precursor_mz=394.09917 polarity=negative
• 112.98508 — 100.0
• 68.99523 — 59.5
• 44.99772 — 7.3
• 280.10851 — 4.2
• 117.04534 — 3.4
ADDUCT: [M+Cl]-
FORMULA: C18H21N3O3S
RDBE: 10
SMILES: C(=O)(Nc1cccc(CN=S2(=O)CCCC2)c1)c1ncccc1OC
INSTRUMENT: Orbitrap ID-X
COLLISION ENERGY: stepped or merged NCE 15/20/60
